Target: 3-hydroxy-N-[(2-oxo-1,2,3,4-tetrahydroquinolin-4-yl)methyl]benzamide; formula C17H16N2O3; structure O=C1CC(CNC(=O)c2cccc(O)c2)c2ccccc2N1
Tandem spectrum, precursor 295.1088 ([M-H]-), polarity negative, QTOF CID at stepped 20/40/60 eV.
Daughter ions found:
m/z: 93.034 Int.: 3 C6H5O-; m/z: 116.051 Int.: 5 C8H6N-; m/z: 128.051 Int.: 19 C9H6N-; m/z: 131.037 Int.: 2 C8H5NO-; m/z: 136.040 Int.: 12 C7H6NO2-; m/z: 144.046 Int.: 45 C9H6NO-; m/z: 146.061 Int.: 50 C9H8NO-; m/z: 148.040 Int.: 41 C8H6NO2-; m/z: 150.056 Int.: 8 C8H8NO2-; m/z: 158.061 Int.: 3 C10H8NO-; m/z: 162.037 Int.: 3; m/z: 295.110 Int.: 100 C17H15N2O3-
CCS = 166.7
